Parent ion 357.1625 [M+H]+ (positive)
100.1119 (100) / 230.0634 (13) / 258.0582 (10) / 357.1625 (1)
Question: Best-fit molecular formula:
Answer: C20H24N2O2S
Question: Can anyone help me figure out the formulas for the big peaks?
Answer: 258.0582 C14H12NO2S+; 230.0634 C13H12NOS+; 100.1119 C6H14N+
Question: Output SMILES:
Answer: CC(C)C1CN(C(=O)C(Cc2ccccc2)NC(=O)c2cccs2)C1
Question: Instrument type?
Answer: Orbitrap ID-X
Question: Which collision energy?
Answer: 15% (normalized)
